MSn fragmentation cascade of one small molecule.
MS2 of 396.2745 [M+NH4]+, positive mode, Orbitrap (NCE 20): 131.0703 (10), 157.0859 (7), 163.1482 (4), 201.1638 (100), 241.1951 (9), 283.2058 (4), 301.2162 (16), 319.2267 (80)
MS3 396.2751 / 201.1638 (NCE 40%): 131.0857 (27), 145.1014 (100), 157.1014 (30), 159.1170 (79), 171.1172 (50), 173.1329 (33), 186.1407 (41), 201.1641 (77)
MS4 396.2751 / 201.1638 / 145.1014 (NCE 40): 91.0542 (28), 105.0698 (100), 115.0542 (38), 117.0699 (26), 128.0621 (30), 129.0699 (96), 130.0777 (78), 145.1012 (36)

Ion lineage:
C22H38NO5+, minus C7H17NO5 gives C15H21+, minus C4H8 gives C11H13+
FORMULA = C22H34O5
NP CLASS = Terpenoids > Diterpenoids
SMILES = CC(=O)OCC1=CCC2C(C)(C)CCCC2(C)C12CCC(C)(CC(=O)O)O2
NAME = 17-Acetoxygrindelic acid
MAIN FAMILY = Asteraceae
